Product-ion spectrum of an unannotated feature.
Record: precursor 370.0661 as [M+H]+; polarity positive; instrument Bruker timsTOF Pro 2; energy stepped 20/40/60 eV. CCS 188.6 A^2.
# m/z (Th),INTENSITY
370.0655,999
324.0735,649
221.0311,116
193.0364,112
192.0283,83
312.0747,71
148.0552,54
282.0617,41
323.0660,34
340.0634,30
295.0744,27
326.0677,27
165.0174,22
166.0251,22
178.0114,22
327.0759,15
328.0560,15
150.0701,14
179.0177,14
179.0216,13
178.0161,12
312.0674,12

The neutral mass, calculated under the [M+H]+ assumption, is 370.0661 - 1.0073 = 369.0588 Da.
Searched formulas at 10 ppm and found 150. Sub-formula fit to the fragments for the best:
C11H18ClFN5O2PS -0.9 ppm, 97%
C9H14F2N7O3PS +1.0 ppm, 97%
C18H12FN3O3S +1.3 ppm, 96%
C15H13F2N3O4S -1.8 ppm, 96%
Fragments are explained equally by C18H12FN3O3S and C9H14F2N7O3PS; identified formula C18H12FN3O3S (+1.3 ppm, RDBE 14).
Product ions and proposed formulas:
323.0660 C18H12FN2OS+, loss of HNO2
193.0364 C10H8FNS+, loss of C8H5N2O3
192.0283 C10H7FNS+, loss of C8H6N2O3
148.0552 C9H7FN+, loss of C9H6N2O3S
Fragment-to-structure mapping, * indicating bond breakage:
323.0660 *c1ccc(-c2nc(-c3cc4c(cc3F)NC(=O)CC4)cs2)cc1
Identified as 7-fluoro-6-[2-(4-nitrophenyl)-1,3-thiazol-4-yl]-1,2,3,4-tetrahydroquinolin-2-one (C18H12FN3O3S); SMILES: O=C1CCc2cc(-c3csc(-c4ccc([N+](=O)[O-])cc4)n3)c(F)cc2N1
